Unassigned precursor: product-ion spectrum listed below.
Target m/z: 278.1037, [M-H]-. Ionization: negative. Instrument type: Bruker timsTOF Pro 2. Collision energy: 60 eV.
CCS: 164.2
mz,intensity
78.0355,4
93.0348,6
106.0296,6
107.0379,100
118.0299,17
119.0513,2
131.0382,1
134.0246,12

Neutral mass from [M-H]-: 278.1037 + 1.0073 = 279.1110 Da.
Taking C14H17NO5 from the 17 candidates at 10 ppm (+1.1 ppm error, RDBE 7).
Fragment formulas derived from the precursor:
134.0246 C7H4NO2-, loss of C7H12O3
118.0299 C7H4NO-, loss of C7H12O4
107.0379 C6H5NO-, loss of C8H11O4
106.0296 C6H4NO-, loss of C8H12O4
93.0348 C6H5O-, loss of C8H11NO4
78.0355 C5H4N-, loss of C9H12O5
Everything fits 2-hydroxy-5-[3-(oxolan-2-yl)propanamido]benzoic acid, C14H17NO5, SMILES O=C(CCC1CCCO1)Nc1ccc(O)c(C(=O)O)c1.
